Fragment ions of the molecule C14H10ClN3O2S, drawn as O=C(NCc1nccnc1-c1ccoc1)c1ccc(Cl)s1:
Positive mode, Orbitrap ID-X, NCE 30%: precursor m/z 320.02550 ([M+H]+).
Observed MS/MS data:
131.06036 9 C8H7N2+
144.95099 100 C5H2ClOS+
159.05537 41 C9H7N2O+
320.02646 4 C14H11ClN3O2S+
